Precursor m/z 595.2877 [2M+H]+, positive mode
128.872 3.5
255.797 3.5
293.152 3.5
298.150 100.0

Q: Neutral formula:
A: C15H23NO3S
Q: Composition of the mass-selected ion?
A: C30H47N2O6S2+
Q: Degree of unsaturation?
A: 5
Q: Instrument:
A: Bruker timsTOF Pro 2
Q: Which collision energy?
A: 20 eV
Q: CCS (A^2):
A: 246.4
